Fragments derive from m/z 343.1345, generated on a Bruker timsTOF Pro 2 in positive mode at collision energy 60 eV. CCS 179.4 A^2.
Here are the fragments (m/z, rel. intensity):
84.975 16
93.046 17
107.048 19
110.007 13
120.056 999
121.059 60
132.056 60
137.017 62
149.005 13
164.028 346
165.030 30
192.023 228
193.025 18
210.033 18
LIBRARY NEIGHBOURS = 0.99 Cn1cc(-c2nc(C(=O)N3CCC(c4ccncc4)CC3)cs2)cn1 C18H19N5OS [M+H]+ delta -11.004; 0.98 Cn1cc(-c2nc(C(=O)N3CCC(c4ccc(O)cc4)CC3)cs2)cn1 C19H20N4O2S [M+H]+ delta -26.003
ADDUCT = [M+H]+
FORMULA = C16H18N6OS
RDBE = 11
SMILES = Cn1cc(-c2nc(C(=O)N3CCC(c4ncc[nH]4)CC3)cs2)cn1
